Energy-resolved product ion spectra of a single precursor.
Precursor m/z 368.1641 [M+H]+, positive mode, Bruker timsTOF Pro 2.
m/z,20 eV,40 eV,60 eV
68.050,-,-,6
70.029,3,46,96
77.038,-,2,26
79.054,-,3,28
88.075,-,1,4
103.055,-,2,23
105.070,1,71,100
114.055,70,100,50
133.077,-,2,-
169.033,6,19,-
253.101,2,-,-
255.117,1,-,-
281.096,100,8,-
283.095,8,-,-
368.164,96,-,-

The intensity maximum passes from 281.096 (C13H17N2O3S+) at low energy to 105.070 (C8H9+) at high energy.
List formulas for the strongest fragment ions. 281.096 C13H17N2O3S+, 169.033 C8H9O2S+, 114.055 C5H8NO2+, 105.070 C8H9+, 103.055 C8H7+, 77.038 C6H5+, 70.029 C3H4NO+. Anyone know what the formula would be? C17H25N3O4S. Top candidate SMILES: Cc1ccc(S(=O)(=O)N2CCN(C(=O)N3CCOCC3)CC2)c(C)c1.
